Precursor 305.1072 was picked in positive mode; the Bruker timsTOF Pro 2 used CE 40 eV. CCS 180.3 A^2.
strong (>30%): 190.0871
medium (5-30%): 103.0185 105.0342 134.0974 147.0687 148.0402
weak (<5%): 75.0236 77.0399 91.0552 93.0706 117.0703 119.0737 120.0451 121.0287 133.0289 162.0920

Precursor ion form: [M+H]+
Elemental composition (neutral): C14H16N4O2S
Can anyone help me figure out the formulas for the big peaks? 190.0871 C11H12NO2+; 148.0402 C8H6NO2+; 134.0974 C9H12N+; 105.0342 C7H5O+; 103.0185 C7H3O+
Enter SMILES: Cc1nsc(NC(=O)c2ccc(C(=O)NC(C)C)cc2)n1
